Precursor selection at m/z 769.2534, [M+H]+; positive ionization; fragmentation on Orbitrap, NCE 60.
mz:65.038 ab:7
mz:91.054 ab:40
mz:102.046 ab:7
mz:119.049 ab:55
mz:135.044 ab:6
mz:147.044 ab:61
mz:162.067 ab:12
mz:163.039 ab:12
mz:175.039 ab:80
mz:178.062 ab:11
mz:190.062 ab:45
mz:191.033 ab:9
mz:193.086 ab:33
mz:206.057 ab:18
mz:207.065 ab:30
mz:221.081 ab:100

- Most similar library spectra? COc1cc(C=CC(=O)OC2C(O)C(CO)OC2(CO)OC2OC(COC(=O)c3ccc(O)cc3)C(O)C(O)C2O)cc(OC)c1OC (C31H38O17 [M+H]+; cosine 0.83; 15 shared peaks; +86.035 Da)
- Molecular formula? C35H44O19
- Peak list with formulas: 221.081 C12H13O4+, 207.065 C11H11O4+, 193.086 C11H13O3+, 190.062 C11H10O3+, 175.039 C10H7O3+, 147.044 C9H7O2+, 119.049 C8H7O+, 91.054 C7H7+
- Can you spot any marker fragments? 163.039 = caffeoyl acylium; 147.044 = coumaroyl acylium; 91.054 = benzyl/tropylium
- Double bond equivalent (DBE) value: 14
- Class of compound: Cinnamic acids and derivatives
- Which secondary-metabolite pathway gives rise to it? Shikimates and Phenylpropanoids; Lignans
- Give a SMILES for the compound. COc1cc(C=CC(=O)OCC2OC(OC3(CO)OC(CO)C(O)C3OC(=O)C=Cc3cc(OC)c(OC)c(OC)c3)C(O)C(O)C2O)cc(OC)c1O
- Which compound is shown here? Tenuifoliside C
- Name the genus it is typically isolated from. Polygala
